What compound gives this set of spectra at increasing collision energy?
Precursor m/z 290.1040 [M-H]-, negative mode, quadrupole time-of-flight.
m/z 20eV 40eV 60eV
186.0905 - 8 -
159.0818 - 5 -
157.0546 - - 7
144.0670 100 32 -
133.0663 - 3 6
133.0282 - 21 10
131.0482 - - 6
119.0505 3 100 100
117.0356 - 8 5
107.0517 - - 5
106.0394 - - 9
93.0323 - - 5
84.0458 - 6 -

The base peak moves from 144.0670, C6H10NO3-, at the lowest energy to 119.0505, C8H7O-, at the highest.
{"formula": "C15H17NO5", "smiles": "O=C(O)CC1CN(C(=O)C2COc3ccccc32)CCO1"}
